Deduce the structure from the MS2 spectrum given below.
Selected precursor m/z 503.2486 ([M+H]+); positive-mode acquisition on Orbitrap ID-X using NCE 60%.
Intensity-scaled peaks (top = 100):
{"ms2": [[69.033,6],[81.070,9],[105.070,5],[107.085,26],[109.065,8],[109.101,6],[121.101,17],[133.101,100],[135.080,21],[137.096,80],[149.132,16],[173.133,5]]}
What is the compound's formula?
C24H38O11
Structural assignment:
CC1=CC(=O)CC(C)(C)C1C=CC(C)OC1OC(COC2OCC(O)C(O)C2O)C(O)C(O)C1O
Chemical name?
Eriojaposide A
